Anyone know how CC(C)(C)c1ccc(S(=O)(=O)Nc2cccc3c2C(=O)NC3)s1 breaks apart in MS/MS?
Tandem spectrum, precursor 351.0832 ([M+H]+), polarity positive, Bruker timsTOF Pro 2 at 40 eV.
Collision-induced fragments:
147.0561 100 C8H7N2O+
127.0582 34 C7H11S+
203.0204 17 C8H11O2S2+
129.0454 15 C8H5N2+
105.0704 10
211.0182 8
106.0778 6
CCS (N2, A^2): 178.1
